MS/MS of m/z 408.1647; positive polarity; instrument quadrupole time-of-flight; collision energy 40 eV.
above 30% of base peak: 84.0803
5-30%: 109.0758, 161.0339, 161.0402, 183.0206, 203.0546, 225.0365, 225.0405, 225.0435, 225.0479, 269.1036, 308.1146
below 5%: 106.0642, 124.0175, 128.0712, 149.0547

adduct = [M+Na]+
formula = C19H23N5O4
smiles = c1ccc(-c2nc(C3(NC(=O)OC(C)(C)C)CCCC3)no2)c2[nH]c(=O)[nH]c12
name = tert-butyl N-{1-[5-(2-oxo-2,3-dihydro-1H-1,3-benzodiazol-4-yl)-1,2,4-oxadiazol-3-yl]cyclopentyl}carbamate
